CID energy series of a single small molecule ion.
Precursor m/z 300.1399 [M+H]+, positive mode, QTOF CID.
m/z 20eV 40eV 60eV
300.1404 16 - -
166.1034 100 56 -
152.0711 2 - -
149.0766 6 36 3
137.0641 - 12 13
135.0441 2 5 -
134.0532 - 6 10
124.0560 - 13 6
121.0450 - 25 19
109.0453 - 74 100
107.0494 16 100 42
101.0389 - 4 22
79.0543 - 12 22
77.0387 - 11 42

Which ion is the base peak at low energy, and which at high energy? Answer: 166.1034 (C10H13FN+) and 109.0453 (C7H6F+), respectively.
Q: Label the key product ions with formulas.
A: 166.1034 C10H13FN+; 149.0766 C10H10F+; 137.0641 C8H8FN+; 121.0450 C8H6F+; 109.0453 C7H6F+; 107.0494 C7H7O+; 101.0389 C8H5+; 79.0543 C6H7+
Q: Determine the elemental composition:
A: C18H18FNO2
Q: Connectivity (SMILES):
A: O=C(Cc1ccccc1O)NCC1(c2ccc(F)cc2)CC1
Q: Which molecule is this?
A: N-{[1-(4-fluorophenyl)cyclopropyl]methyl}-2-(2-hydroxyphenyl)acetamide
